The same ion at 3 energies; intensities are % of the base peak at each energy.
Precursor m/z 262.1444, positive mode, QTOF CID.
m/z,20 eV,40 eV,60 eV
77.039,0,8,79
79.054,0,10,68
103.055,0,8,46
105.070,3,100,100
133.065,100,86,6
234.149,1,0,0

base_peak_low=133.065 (C9H9O+); base_peak_high=105.070 (C8H9+)
So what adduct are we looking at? [M+H-NH3]+
MS2 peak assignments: 133.065 C9H9O+; 105.070 C8H9+; 103.055 C8H7+; 77.039 C6H5+
Formula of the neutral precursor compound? C15H22N2O3
State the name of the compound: 2-[1-(2,3-dimethylphenyl)-N-(2-methoxyethyl)formamido]propanamide
Best-matching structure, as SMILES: Cc1cccc(C(=O)N(CCOC)C(C)C(N)=O)c1C
